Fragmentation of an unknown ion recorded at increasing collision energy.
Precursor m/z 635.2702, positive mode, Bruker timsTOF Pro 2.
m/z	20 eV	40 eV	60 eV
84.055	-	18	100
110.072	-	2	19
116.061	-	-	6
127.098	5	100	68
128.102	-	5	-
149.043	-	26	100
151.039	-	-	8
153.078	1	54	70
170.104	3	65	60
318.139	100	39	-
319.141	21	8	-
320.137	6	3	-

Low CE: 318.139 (C15H20N5OS+) most intense. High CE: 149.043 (C9H9S+) most intense.
1. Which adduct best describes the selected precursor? [2M+H]+
2. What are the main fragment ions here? 318.139 C15H20N5OS+; 170.104 C6H12N5O+; 153.078 C6H9N4O+; 149.043 C9H9S+; 127.098 C5H11N4+; 110.072 C5H8N3+; 84.055 C3H6N3+
3. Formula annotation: C15H19N5OS
4. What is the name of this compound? 1-(3,4-dihydro-2H-1-benzothiopyran-4-yl)-3-[1-(4-methyl-4H-1,2,4-triazol-3-yl)ethyl]urea
5. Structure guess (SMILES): Cn1cnnc1C(C)NC(=O)NC1CCSc2ccccc21
